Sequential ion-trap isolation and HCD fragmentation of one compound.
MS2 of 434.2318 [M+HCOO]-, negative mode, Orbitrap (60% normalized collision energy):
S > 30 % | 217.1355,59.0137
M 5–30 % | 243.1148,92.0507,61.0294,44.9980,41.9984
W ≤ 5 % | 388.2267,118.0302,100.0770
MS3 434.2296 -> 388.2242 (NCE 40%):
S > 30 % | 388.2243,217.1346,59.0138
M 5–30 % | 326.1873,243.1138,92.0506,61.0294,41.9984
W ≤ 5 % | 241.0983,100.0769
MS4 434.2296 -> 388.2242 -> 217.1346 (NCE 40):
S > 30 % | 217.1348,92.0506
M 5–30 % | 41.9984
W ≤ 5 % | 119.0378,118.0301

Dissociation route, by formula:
C22H32N3O6- -(CH2O2)-> C21H30N3O4- -(C8H13NO3)-> C13H17N2O-
Molecular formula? C21H31N3O4. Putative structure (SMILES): O=C(Nc1ccc(C(=O)N2CCCCCC2)cc1)N1CCC(OCCO)CC1.
